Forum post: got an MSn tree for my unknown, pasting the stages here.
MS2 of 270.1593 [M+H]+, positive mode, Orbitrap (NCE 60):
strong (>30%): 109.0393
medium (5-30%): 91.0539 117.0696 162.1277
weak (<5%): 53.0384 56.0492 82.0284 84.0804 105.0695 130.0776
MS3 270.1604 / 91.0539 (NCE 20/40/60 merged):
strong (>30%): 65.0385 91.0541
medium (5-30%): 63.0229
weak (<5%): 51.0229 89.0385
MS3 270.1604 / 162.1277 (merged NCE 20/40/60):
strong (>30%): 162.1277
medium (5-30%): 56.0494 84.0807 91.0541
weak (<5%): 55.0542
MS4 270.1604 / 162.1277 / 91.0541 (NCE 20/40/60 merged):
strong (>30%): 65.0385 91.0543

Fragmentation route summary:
C16H20N3O+, minus C9H13N3O gives C7H7+
C16H20N3O+, minus C5H4N2O gives C11H16N+, minus C4H9N gives C7H7+
formula	C16H19N3O
smiles	Cc1[nH]ncc1C(=O)N1CCC(c2ccccc2)CC1
name	1-(5-methyl-1H-pyrazole-4-carbonyl)-4-phenylpiperidine
